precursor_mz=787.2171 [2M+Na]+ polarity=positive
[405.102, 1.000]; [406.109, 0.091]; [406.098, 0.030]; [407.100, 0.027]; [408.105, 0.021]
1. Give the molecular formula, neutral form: C16H22N4O3S2
2. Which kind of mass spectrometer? Bruker timsTOF Pro 2
3. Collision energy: 60 eV
4. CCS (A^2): 252.3
